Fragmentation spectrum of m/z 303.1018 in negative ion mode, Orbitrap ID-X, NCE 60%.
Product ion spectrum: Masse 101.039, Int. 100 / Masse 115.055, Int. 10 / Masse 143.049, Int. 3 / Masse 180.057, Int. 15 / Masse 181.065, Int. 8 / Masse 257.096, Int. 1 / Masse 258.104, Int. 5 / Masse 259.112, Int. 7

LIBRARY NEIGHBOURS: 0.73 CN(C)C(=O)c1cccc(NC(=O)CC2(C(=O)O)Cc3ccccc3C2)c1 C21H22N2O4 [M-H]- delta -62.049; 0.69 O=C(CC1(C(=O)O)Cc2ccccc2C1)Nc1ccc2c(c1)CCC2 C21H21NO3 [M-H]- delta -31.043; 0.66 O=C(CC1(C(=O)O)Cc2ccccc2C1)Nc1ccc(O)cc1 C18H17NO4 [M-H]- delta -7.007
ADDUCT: [M-H]-
NEUTRAL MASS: 304.1099
FORMULA: C20H16O3
SMILES: O=c1oc2c(c(O)c1Cc1ccccc1)-c1ccccc1CC2
